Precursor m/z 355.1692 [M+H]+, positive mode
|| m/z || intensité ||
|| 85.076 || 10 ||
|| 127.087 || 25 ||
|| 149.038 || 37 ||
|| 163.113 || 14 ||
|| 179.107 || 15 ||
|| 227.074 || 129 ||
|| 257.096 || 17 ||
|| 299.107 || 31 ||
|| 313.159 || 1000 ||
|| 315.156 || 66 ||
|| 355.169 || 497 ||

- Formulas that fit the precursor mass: C17H26N2O4S (+1.7 ppm), C12H24ClF5N4 (+2.7 ppm), C16H29F2O2PS (+7.1 ppm); 62 CHNOPSFCl formulas within 10 ppm
- Top-ranked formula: C17H26N2O4S
- Fragment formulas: 313.159 C15H25N2O3S+; 299.107 C13H19N2O4S+; 227.074 C11H15O3S+; 149.038 C4H9N2O2S+
- Losses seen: C2H2O (ketene) to 313.159; C4H8 (butene) to 299.107
- What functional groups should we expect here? amide; methoxy; sulfonamide; benzene ring; piperazine
- Which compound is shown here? 1-[4-(5-tert-butyl-2-methoxybenzenesulfonyl)piperazin-1-yl]ethan-1-one
- Candidate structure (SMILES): N1(S(=O)(=O)c2cc(C(C)(C)C)ccc2OC)CCN(C(C)=O)CC1
- MS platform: Bruker timsTOF Pro 2
- Energy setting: 20 eV
- Collision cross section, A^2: 187.6
